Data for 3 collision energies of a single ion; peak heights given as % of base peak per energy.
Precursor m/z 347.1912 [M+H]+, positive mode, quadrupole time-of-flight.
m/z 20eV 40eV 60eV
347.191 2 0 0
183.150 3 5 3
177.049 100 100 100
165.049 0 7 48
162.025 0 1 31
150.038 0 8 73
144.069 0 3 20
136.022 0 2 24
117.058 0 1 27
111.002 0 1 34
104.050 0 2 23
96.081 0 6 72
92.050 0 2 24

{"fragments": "177.049 C9H9N2S+; 165.049 C8H9N2S+; 162.025 C8H6N2S+; 96.081 C6H10N+; 92.050 C6H6N+", "formula": "C18H26N4OS", "smiles": "CC(C)C(=O)NC1CCCN(Cc2c(C3CC3)nc3sccn23)C1"}
